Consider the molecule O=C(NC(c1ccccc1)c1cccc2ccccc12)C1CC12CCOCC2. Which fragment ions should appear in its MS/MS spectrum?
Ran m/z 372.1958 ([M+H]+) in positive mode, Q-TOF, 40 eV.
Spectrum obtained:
strong (>30%): 217.1016
medium (5-30%): 202.0781 215.0856 216.0930
Ion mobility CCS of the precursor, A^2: 191.0
